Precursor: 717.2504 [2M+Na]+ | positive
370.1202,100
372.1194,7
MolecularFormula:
C17H21N3O3S
Index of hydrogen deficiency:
9
Which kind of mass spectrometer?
Bruker timsTOF Pro 2
Energy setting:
20 eV
Collision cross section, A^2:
249.9
